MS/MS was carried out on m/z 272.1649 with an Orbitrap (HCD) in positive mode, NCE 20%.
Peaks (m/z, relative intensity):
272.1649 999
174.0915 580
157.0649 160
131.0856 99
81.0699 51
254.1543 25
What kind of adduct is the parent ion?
[M+H]+
Mass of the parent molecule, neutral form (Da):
271.1572
Identify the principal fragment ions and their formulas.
174.0915 C11H12NO+; 157.0649 C11H9O+; 131.0856 C10H11+
Ion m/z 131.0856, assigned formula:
C10H11+
Assigned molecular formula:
C17H21NO2
Any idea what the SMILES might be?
C1=CCCc2cc(C(=O)NC3CCC(O)CC3)ccc21
What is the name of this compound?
N-[(1r,4r)-4-hydroxycyclohexyl]-7,8-dihydronaphthalene-2-carboxamide
